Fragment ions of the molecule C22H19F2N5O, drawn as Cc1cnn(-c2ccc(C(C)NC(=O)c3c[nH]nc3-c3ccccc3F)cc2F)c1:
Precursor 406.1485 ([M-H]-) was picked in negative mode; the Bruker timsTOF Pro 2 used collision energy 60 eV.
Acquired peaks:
(112.0316,4) (114.0343,10) (132.0373,6) (133.0455,10) (140.0259,7) (141.0454,27) (155.0527,8) (161.0521,100) (168.0329,13) (183.0442,14) (202.0420,5) (370.1115,3)
Collision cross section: 204.5
